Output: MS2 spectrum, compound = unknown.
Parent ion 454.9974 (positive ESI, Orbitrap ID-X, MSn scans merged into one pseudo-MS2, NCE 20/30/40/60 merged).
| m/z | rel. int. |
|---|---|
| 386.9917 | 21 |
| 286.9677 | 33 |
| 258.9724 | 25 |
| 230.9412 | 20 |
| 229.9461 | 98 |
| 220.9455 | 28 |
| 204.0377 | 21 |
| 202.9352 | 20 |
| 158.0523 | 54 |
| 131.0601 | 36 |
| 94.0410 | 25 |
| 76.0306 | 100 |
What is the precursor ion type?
[M+H]+
What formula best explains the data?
C14H11F4IN4O
2D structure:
O=C(Cn1nc(C(F)F)cc1C(F)F)NN=Cc1cccc(I)c1
